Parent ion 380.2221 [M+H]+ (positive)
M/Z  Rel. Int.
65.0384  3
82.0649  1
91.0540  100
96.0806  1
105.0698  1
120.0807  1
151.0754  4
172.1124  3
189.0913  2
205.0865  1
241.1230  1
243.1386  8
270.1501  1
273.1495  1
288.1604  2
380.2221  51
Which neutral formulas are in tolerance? C24H29NO3 (+0.2 ppm), C16H30F5NO3 (+0.6 ppm), C14H30FN7O2S (-4.6 ppm); 20 CHNOPSFCl formulas within 5 ppm. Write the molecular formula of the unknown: C24H29NO3. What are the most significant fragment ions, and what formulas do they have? 243.1386 C16H19O2+, 151.0754 C9H11O2+, 91.0540 C7H7+. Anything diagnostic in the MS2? 91.0540 = benzyl/tropylium. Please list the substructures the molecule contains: ketone, methoxy, tertiary amine, benzene ring, piperidine. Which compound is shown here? donepezil. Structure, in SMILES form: COc1cc2c(cc1OC)C(=O)C(CC1CCN(Cc3ccccc3)CC1)C2. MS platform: Orbitrap ID-X. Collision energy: merged NCE 20/45/60.
